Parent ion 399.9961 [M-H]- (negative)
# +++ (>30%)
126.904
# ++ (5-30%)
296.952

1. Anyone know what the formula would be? C14H13FIN3O2
2. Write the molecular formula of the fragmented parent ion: C14H12FIN3O2-
3. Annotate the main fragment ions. 126.904 I-
4. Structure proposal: CNc1cc(=O)n(C2CC2)c(=O)n1-c1ccc(I)cc1F
5. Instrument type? Orbitrap ID-X
6. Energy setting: 15% (normalized)
